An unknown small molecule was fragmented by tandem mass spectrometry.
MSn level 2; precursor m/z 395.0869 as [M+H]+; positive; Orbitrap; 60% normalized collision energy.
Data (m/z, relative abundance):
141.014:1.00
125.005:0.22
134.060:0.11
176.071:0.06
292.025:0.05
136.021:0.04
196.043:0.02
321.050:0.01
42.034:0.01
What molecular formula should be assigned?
C18H16F2N2O4S
Proposed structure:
COC(=O)c1c(NC(=O)c2c(F)cccc2F)sc2c1CCN(C(C)=O)C2
